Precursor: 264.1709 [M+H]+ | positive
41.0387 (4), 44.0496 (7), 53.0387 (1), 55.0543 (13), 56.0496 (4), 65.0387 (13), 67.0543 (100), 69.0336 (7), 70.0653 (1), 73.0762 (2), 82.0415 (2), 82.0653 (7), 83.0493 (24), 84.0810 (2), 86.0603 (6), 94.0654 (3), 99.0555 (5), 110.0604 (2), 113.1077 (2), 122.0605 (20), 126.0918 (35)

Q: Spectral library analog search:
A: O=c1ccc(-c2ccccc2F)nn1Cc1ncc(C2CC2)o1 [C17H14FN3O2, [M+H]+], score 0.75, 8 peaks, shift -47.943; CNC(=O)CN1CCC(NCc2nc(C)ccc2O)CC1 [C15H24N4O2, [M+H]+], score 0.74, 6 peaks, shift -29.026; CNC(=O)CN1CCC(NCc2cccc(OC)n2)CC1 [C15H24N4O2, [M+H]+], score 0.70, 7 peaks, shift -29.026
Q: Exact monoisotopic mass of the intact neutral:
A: 263.1634
Q: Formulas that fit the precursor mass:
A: C14H21N3O2 (+0.9 ppm), C7H21N9S (-1.7 ppm), C11H22FN3O3 (-3.4 ppm); 4 CHNOPSFCl formulas within 5 ppm
Q: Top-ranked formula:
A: C14H21N3O2
Q: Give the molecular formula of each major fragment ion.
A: 126.0918 C7H12NO+; 122.0605 C7H8NO+; 83.0493 C5H7O+; 67.0543 C5H7+; 55.0543 C4H7+
Q: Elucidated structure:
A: CC1(C)CC(=O)NCCN1Cc1ncc(C2CC2)o1
Q: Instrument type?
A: Orbitrap ID-X
Q: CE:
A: 60% (normalized)
